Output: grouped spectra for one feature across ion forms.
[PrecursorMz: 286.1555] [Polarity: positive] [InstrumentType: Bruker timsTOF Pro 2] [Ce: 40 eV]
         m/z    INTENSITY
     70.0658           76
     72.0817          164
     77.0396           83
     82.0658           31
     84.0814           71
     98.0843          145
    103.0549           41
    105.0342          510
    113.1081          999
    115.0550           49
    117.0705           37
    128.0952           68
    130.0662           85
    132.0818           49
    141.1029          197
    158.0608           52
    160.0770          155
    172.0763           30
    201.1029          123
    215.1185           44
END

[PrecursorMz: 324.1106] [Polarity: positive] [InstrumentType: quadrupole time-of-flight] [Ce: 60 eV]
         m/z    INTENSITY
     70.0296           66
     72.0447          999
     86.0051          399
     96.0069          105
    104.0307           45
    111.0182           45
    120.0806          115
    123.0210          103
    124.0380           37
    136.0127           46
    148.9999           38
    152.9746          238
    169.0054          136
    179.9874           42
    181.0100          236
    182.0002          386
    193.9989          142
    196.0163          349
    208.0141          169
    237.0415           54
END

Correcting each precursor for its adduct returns 285.1482 from 286.1555 as [M+H]+, 285.1474 from 324.1106 as [M+K]+.
Question: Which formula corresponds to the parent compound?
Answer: C16H19N3O2
Question: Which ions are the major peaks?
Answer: from the [M+K]+ precursor, 196.0163 C10H7KNO+; 193.9989 C10H5KNO+; 182.0002 C9H5KNO+; 123.0210 C5H8KO+; 72.0447 C3H6NO+
Question: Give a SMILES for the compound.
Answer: O=C1CN(Cc2cc(-c3ccccc3)on2)CC(C)N1C
